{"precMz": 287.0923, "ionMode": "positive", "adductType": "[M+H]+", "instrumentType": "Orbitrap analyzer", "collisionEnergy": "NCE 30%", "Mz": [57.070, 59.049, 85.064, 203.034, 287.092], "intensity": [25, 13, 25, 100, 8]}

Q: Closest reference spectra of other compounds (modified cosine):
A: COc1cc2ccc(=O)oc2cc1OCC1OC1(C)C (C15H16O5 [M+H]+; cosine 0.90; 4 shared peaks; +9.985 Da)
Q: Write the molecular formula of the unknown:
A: C16H14O5
Q: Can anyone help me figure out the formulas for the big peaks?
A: 203.034 C11H7O4+, 85.064 C5H9O+, 59.049 C3H7O+, 57.070 C4H9+
Q: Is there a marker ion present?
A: 57.070 = butyl cation
Q: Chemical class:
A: Phenylpropanoids and polyketides > Coumarins and derivatives
Q: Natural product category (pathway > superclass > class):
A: Shikimates and Phenylpropanoids > Coumarins > Furocoumarins
Q: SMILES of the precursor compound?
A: CC1(C)OC1COc1c2ccoc2cc2oc(=O)ccc12
Q: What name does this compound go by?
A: (+)-Oxypeucedanin
Q: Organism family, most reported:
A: Apiaceae
